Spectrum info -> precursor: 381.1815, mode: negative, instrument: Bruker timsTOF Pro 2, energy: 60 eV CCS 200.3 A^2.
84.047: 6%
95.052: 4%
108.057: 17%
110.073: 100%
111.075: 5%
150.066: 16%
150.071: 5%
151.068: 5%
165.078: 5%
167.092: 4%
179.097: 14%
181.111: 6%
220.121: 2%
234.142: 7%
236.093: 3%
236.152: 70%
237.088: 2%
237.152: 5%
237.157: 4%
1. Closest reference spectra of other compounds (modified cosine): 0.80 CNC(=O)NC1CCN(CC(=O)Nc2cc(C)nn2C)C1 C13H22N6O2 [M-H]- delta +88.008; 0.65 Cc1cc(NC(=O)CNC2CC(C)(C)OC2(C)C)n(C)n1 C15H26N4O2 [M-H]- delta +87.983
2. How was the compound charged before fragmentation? [M+Cl]-
3. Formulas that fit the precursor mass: C17H26N6O2 (+1.1 ppm), C17H34N2OS2 (+2.4 ppm), C16H30F4O3 (-2.9 ppm), C18H35O2PS (+7.4 ppm), C15H25F3N6 (+8.1 ppm); 27 CHNOPSFCl formulas within 10 ppm
4. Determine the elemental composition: C17H26N6O2
5. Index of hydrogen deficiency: 8
6. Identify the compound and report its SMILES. Cc1cc(NC(=O)CN2CCN(Cc3c(C)noc3C)CC2)n(C)n1
